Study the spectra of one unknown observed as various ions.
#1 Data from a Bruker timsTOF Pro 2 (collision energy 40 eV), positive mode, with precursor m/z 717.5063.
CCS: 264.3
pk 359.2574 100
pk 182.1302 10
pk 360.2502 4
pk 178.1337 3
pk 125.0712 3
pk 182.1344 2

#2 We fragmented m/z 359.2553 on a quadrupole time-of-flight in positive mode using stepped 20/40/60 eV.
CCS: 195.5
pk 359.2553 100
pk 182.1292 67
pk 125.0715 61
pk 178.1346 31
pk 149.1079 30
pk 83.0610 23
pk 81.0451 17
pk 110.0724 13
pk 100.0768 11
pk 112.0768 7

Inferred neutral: 358.2495 from 717.5063 as [2M+H]+; 358.2480 from 359.2553 as [M+H]+
MolecularFormula: C19H30N6O. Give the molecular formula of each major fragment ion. from the [2M+H]+ precursor, 359.2574 C19H31N6O+; 182.1302 C9H16N3O+. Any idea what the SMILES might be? CN1CCOC(CNCc2ccnn2C2CCCC2)C1c1cncn1C.
